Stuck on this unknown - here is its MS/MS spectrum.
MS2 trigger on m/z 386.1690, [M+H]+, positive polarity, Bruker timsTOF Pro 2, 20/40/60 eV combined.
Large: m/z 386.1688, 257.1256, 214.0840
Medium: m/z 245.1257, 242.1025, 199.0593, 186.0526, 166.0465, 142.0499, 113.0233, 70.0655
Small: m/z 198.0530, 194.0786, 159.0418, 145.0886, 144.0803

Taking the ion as [M+H]+, the neutral mass is 386.1690 - 1.0073 = 385.1617 Da.
Of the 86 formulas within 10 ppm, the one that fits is C18H22F3N3O3 (+1.0 ppm, RDBE 8).
Here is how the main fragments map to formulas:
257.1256 C13H16F3N2+, loss of C5H7NO3
245.1257 C12H16F3N2+, loss of C6H7NO3
214.0840 C11H11F3N+, loss of C7H12N2O3
186.0526 C9H7F3N+, loss of C9H16N2O3
166.0465 C9H6F2N+, loss of C9H17FN2O3
113.0233 C5H5O3+, loss of C13H18F3N3
70.0655 C4H8N+, loss of C14H15F3N2O3
Which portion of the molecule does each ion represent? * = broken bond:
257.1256 *Cc1cc(C(F)(F)F)ccc1N1CCN(C)CC1
245.1257 *c1cc(C(F)(F)F)ccc1N1CCN(C)CC1
113.0233 *C(=O)C1(C(=O)O)CC1
Match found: C18H22F3N3O3 / CN1CCN(c2ccc(C(F)(F)F)cc2CNC(=O)C2(C(=O)O)CC2)CC1
